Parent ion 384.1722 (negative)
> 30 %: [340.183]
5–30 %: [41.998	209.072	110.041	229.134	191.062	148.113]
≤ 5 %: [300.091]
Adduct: [M-H]-
Candidate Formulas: C18H28ClF4NO (-0.2 ppm), C18H29Cl2N5 (-1.4 ppm), C14H32N3O5PS (-1.4 ppm), C21H24FN3O3 (-1.8 ppm), C23H28ClNO2 (-3.6 ppm); 38 CHNOPSFCl formulas within 5 ppm
Formula: C21H24FN3O3
Fragments: 340.183 C20H23FN3O-; 229.134 C14H17N2O-; 148.113 C10H14N-; 110.041 C6H5FN-; 41.998 CNO-
Neutral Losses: CO2 (carbon dioxide) to 340.183
Smiles: CC(C)(C)c1ccc(NC(=O)NCC2CN(c3ccc(F)cc3)C(=O)O2)cc1
Instrument: Orbitrap ID-X
Collision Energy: 15% (normalized)
